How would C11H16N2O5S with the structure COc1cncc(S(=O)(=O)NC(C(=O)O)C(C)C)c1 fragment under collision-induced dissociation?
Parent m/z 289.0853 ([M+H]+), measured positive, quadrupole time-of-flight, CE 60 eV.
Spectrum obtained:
major [above 30% of base peak]	109.0525 [C6H7NO+]
moderate [5-30%]	78.0340 [C5H4N+] / 79.0418 [C5H5N+] / 80.0497 [C5H6N+] / 108.0447 [C6H6NO+]
minor [below 5%]	95.0364 [C5H5NO+] / 163.0875 / 189.0336 [C6H9N2O3S+]
CCS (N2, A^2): 164.4
